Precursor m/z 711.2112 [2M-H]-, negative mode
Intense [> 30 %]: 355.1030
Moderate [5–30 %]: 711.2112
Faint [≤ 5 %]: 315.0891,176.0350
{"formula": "C15H15F3N4O3", "smiles": "CCn1ncc(NC(=O)NCc2cccc(C(=O)O)c2)c1C(F)(F)F", "name": "3-[({[1-ethyl-5-(trifluoromethyl)-1H-pyrazol-4-yl]carbamoyl}amino)methyl]benzoic acid", "instrument": "Bruker timsTOF Pro 2", "collision_energy": "20 eV", "ccs": "257.4"}
